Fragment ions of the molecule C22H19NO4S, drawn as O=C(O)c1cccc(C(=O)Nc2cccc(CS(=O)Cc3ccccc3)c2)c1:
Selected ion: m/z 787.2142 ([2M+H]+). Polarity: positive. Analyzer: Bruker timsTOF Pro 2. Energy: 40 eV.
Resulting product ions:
Mz 394.1115 Int 541
Mz 376.1010 Int 244
Mz 344.1278 Int 549
Mz 332.1271 Int 31
Mz 286.0532 Int 65
Mz 254.0820 Int 999
Mz 210.0912 Int 26
Mz 196.1128 Int 49
Mz 149.0239 Int 135
Mz 91.0549 Int 97
